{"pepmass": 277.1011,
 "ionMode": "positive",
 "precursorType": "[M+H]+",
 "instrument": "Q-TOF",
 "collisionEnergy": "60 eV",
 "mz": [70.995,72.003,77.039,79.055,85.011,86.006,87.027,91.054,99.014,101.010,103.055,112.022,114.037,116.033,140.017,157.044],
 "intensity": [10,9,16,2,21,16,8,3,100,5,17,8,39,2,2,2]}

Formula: C14H16N2O2S
Smiles: CCc1ncsc1C(=O)NC(CO)c1ccccc1
